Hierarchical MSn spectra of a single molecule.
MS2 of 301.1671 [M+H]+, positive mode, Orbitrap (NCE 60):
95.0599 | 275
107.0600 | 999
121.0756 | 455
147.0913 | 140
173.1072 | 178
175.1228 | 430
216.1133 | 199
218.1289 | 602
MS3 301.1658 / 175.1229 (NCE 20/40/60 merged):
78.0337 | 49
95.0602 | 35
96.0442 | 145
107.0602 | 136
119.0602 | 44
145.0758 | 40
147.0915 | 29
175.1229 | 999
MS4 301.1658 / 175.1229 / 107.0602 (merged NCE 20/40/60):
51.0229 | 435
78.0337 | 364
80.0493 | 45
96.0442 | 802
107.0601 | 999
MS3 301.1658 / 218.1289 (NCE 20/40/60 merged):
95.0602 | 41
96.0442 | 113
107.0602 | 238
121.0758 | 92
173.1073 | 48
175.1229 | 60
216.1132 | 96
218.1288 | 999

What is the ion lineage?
C16H21N4O2+, minus C5H6N2O2 gives C11H15N2+, minus C5H8 gives C6H7N2+
C16H21N4O2+, minus C4H5NO gives C12H16N3O+
Formula	C16H20N4O2
Smiles	Cc1cc(C(=O)NCC2CCN(c3ccccn3)CC2)no1
